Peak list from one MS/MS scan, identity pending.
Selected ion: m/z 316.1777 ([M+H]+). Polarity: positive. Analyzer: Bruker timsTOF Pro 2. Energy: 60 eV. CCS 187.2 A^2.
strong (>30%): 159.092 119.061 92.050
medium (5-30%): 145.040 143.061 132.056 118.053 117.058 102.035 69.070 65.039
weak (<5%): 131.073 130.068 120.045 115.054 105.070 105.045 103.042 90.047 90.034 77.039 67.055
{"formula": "C16H21N5O2", "smiles": "CCC(OC1CCCC1)C(=O)Nc1ccc(-c2nnn[nH]2)cc1", "name": "2-(cyclopentyloxy)-N-[4-(1H-1,2,3,4-tetrazol-5-yl)phenyl]butanamide"}
